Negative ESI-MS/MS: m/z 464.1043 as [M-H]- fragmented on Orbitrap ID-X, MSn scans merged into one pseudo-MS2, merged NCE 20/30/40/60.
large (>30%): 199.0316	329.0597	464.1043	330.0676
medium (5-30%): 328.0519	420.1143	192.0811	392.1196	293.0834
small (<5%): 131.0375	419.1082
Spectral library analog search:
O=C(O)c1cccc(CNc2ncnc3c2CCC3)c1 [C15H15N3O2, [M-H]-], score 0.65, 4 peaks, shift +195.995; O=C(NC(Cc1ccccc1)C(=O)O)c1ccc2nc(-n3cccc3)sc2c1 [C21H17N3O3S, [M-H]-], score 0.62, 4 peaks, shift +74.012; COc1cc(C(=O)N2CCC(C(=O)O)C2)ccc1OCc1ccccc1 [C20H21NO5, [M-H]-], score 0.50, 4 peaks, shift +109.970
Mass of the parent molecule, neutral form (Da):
465.1132
Formulas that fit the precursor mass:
C17H22F3N5O3S2 (-0.1 ppm), C17H28ClF3NO4PS (-0.3 ppm), C12H23ClF6N5O3P (-3.3 ppm), C29H20ClNO3 (-3.4 ppm); 169 CHNOPSFCl formulas within 5 ppm
Formula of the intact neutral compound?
C29H20ClNO3
Which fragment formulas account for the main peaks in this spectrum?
420.1143 C28H19ClNO-, 392.1196 C27H19ClN-, 330.0676 C21H13ClNO-, 328.0519 C21H11ClNO-, 192.0811 C14H10N-
Give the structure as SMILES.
C(=O)(O)c1cccc(CN2C(=O)C(=C(c3ccccc3)c3ccc(Cl)cc3)c3ccccc32)c1
